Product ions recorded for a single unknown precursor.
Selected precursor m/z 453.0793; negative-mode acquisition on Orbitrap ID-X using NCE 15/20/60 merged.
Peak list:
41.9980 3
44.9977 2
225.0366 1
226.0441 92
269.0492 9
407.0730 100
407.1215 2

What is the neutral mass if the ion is [M+HCOO]-? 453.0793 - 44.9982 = 408.0811 Da.
Of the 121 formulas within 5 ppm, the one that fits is C21H17ClN4OS (-0.2 ppm, RDBE 15).
The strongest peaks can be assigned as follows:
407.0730 C21H16ClN4OS-, loss of formic acid from the adduct (CH2O2)
226.0441 C12H8N3S-, loss of C10H10ClNO3
The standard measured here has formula C21H17ClN4OS and structure Nc1c(C(=O)NCCc2ccc(Cl)cc2)sc2nc(-c3ccncc3)ccc12.
